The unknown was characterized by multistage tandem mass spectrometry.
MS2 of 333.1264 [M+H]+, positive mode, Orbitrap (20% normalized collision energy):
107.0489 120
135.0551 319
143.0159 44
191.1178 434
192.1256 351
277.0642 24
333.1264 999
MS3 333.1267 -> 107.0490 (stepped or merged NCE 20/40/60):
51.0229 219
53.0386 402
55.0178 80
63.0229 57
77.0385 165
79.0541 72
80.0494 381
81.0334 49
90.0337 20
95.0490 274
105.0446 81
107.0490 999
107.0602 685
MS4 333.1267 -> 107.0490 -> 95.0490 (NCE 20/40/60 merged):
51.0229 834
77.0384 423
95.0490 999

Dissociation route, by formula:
C17H21N2O3S+ -(C10H14N2O2S)-> C7H7O+ -(C)-> C6H7O+
FORMULA	C17H20N2O3S
SMILES	c1ccc(S(=O)(=O)NN=Cc2ccc(OCCCC)cc2)cc1
